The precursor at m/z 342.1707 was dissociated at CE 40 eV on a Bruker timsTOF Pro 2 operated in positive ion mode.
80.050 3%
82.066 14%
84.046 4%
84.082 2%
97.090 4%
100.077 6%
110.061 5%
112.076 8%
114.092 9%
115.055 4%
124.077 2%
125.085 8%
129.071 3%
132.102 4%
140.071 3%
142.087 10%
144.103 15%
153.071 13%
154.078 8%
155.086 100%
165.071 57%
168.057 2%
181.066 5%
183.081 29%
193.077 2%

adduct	[M+H]+
formula	C20H23NO4
fragments	183.081 C13H11O+; 165.071 C13H9+; 155.086 C12H11+; 153.071 C12H9+; 144.103 C7H14NO2+; 142.087 C7H12NO2+; 114.092 C6H12NO+; 82.066 C5H8N+
smiles	COC1CC(CO)N(C(=O)COc2ccccc2-c2ccccc2)C1
